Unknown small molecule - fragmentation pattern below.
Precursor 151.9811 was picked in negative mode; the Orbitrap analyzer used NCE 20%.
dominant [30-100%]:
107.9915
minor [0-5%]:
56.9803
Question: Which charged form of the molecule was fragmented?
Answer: [M-H]-
Question: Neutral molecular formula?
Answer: C6H3NO2S
Question: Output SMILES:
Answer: N#Cc1csc(C(=O)O)c1
